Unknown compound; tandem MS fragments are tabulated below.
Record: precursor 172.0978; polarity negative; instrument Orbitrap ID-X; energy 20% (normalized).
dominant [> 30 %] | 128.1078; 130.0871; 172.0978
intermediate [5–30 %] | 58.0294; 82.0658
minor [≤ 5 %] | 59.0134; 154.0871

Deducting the [M-H]- adduct from the precursor gives 172.0978 + 1.0073 = 173.1051 Da.
Within 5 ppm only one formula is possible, C8H15NO3, with an error of -0.7 ppm and RDBE 2.
Top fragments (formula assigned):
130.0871 C6H12NO2-, loss of ketene (C2H2O)
128.1078 C7H14NO-, loss of carbon dioxide (CO2)
82.0658 C5H8N-, loss of C3H6O3
59.0134 C2H3O2-, loss of C6H11NO; acetate or sugar cross-ring ion
58.0294 C2H4NO-, loss of C6H10O2
Everything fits 6-Acetamidohexanoic acid, C8H15NO3, SMILES CC(=O)NCCCCCC(=O)O.
Compound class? Fatty acids and conjugates
